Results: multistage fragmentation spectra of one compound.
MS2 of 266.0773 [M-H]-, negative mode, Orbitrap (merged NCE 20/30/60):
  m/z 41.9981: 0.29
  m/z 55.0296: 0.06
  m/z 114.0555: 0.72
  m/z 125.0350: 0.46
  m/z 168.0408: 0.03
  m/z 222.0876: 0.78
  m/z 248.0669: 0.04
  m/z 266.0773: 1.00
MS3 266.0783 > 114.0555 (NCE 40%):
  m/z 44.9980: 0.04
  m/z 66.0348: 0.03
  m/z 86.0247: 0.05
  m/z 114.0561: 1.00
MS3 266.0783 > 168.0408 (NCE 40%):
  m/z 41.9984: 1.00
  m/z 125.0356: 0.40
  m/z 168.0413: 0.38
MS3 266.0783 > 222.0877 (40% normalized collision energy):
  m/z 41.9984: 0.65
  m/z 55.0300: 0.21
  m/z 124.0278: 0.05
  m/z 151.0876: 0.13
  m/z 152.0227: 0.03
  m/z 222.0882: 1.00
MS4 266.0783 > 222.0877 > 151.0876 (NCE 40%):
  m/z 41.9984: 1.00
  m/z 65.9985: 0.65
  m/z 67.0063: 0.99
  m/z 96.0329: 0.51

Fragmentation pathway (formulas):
C11H12N3O5- -(C6H4N2O3)-> C5H8NO2-
C11H12N3O5- -(C5H6O2)-> C6H6N3O3-
C11H12N3O5- -(CO2)-> C10H12N3O3-
What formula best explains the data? C11H13N3O5
Give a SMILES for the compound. C1CCC(C(=O)O)N1C(=O)c1c[nH]c(=O)n(C)c1=O
